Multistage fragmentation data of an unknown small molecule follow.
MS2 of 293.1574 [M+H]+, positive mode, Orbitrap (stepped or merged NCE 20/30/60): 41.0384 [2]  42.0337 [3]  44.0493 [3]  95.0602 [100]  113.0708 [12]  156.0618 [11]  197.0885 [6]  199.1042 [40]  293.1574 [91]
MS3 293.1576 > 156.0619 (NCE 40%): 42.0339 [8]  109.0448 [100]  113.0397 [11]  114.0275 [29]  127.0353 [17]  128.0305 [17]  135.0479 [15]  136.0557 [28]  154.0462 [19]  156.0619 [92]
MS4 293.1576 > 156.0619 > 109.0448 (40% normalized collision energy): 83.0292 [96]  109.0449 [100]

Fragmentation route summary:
C15H19F2N4+ -(C7H11N3)-> C8H8F2N+ -(CH2FN)-> C7H6F+
Suggest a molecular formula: C15H18F2N4. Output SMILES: N1(c2cccc(F)c2F)CCN(Cc2cc(C)[nH]n2)CC1.
